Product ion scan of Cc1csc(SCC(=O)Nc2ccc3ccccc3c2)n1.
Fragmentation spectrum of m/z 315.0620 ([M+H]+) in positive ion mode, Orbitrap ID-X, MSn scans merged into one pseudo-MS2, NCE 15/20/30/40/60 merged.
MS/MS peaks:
44.9793  0.30
58.9949  0.43
86.0058  0.07
100.0214  0.13
102.9668  0.77
143.9934  0.84
171.9885  1.00
315.0622  0.21
